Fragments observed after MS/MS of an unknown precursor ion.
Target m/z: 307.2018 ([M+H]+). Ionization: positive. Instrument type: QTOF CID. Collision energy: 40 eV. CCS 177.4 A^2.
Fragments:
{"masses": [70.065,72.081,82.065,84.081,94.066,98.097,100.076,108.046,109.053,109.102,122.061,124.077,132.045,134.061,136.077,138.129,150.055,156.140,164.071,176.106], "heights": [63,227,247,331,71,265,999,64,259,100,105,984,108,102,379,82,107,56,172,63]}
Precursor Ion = C17H27N2O3+
Fragments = 136.077 C8H10NO+, 124.077 C7H10NO+, 100.076 C5H10NO+
Formula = C17H26N2O3
Groups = amide, methoxy, secondary amine, benzene ring
Smiles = COc1ccccc1NC(=O)CNC1CC(C)(C)OC1(C)C
Name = N-(2-methoxyphenyl)-2-[(2,2,5,5-tetramethyloxolan-3-yl)amino]acetamide
